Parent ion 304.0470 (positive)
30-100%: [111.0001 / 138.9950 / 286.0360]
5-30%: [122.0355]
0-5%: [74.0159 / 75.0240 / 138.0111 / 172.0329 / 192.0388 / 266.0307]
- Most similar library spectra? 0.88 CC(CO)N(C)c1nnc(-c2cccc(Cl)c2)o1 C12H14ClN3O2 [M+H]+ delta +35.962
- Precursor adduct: [M+H]+
- Neutral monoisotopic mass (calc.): 303.0386
- What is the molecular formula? C12H9ClF3N3O
- Functional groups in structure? amide; benzene ring; pyrazole; trifluoromethyl; aryl chloride
- Elucidated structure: O=C(Nc1ccn(CC(F)(F)F)n1)c1ccc(Cl)cc1
- Instrument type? Bruker timsTOF Pro 2
- Collision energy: 40 eV
